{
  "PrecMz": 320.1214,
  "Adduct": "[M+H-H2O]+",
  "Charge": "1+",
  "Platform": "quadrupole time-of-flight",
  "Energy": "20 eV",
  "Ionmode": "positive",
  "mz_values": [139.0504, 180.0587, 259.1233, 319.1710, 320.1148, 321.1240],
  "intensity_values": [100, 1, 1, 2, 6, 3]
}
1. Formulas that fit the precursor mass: C8H19ClF3N7O2 (+1.8 ppm), C13H24ClF4NS (-2.1 ppm), C16H17F2N3O3 (+2.6 ppm), C8H21F2N5O5S (+4.6 ppm); 59 CHNOPSFCl formulas within 10 ppm
2. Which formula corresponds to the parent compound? C16H17F2N3O3
3. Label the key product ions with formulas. 139.0504 C6H7N2O2+
4. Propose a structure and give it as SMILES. COc1cc(C(=O)N2CC(O)CC2c2ccc(F)c(F)c2)nn1C
